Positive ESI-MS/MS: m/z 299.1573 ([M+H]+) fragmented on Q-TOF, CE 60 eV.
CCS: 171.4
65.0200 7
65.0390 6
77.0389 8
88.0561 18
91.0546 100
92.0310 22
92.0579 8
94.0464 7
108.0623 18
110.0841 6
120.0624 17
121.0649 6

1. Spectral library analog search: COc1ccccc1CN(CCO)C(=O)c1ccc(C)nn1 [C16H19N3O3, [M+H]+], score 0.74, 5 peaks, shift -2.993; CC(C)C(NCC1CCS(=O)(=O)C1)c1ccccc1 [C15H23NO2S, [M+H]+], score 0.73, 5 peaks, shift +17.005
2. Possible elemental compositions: C10H26N4O2S2 (+1.0 ppm), C12H21F3N2O3 (-1.4 ppm), C15H20F2N2O2 (+2.5 ppm), C10H21ClF2N6 (+5.3 ppm), C14H22N2O5 (-9.6 ppm); 25 CHNOPSFCl formulas within 10 ppm
3. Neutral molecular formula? C15H20F2N2O2
4. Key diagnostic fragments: 77.0389 = phenyl
5. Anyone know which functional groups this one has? amide; tertiary amine; benzene ring; piperazine
6. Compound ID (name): 1-[4-(2,2-difluoroethyl)piperazin-1-yl]-2-(2-methylphenoxy)ethan-1-one
7. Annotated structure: O(CC(=O)N1CCN(CC(F)F)CC1)c1ccccc1C
